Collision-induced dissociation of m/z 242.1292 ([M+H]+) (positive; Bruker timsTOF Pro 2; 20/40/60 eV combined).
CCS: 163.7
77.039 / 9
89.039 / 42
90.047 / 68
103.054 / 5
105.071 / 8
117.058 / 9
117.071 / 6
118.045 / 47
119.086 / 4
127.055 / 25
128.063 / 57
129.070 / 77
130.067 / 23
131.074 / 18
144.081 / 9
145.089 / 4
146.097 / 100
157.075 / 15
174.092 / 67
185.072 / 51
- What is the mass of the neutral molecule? 241.1215
- Best-fit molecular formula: C14H15N3O
- Elemental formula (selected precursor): C14H16N3O+
- Formula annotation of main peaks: 185.072 C11H9N2O+, 174.092 C11H12NO+, 146.097 C10H12N+, 90.047 C7H6+, 89.039 C7H5+
- Annotated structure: O=C(NC1CC1)c1ccc(Cn2cccn2)cc1
